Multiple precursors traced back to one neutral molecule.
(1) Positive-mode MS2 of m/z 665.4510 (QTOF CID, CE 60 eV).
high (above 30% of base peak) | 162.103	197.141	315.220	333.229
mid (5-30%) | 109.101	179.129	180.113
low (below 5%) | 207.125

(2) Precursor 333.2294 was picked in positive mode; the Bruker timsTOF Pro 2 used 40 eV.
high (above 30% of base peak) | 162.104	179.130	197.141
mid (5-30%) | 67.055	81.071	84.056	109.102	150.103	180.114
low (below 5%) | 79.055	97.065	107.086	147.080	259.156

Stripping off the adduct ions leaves 332.2219 from 665.4510 as [2M+H]+, 332.2221 from 333.2294 as [M+H]+.
Question: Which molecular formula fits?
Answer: C18H28N4O2
Question: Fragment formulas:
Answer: from the [2M+H]+ precursor, 333.229 C18H29N4O2+; 315.220 C18H27N4O+; 197.141 C9H17N4O+; 179.129 C9H15N4+; 162.103 C9H12N3+
Question: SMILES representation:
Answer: C1C(c2nncn2C)CC(O)C1CNC(=O)C1(C2CCC2)CCC1
